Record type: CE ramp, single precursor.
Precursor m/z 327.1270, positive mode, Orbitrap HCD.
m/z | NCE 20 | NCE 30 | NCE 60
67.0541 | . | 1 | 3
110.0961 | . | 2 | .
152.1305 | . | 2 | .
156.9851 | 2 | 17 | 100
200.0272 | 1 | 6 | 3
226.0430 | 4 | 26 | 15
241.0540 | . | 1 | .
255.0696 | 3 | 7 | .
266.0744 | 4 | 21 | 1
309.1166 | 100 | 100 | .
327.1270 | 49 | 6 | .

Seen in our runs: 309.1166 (C16H19ClFN2O+) tops the low-energy scan, 156.9851 (C7H3ClFO+) tops the high-energy scan.
Q: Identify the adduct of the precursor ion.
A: [M+H]+
Q: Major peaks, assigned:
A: 309.1166 C16H19ClFN2O+, 266.0744 C14H14ClFNO+, 226.0430 C11H10ClFNO+, 156.9851 C7H3ClFO+
Q: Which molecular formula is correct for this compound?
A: C16H20ClFN2O2
Q: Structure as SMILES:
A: O=C(c1c(F)cccc1Cl)N1CCN(CC(O)C2CC2)CC1
